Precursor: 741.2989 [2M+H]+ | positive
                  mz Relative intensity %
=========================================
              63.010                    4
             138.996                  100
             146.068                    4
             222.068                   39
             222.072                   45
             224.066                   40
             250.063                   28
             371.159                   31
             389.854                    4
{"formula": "C21H23ClN2O2", "precursor_ion": "C42H47Cl2N4O4+", "rdbe": "11", "smiles": "CCc1ccc(NC(=O)C2CCN(C(=O)c3ccc(Cl)cc3)CC2)cc1", "instrument": "Bruker timsTOF Pro 2", "collision_energy": "60 eV", "ccs": "289.2"}
